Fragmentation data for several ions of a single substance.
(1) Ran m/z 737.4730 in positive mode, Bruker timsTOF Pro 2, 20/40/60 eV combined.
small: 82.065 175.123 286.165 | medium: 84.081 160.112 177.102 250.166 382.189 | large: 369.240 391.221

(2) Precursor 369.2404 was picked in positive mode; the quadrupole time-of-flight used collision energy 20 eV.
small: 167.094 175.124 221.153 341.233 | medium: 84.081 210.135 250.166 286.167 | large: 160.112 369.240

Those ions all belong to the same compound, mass 368.2329 from 737.4730 as [2M+H]+, 368.2331 from 369.2404 as [M+H]+.
Give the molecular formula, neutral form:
C20H28N6O
Top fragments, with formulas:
from the [2M+H]+ precursor, 369.240 C20H29N6O+; 250.166 C12H20N5O+; 177.102 C10H13N2O+; 160.112 C11H14N+; 84.081 C5H10N+
In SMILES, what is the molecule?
Cc1c(C(=O)N2Cc3ccccc3N(C)CC2C)nnn1C1CCNCC1
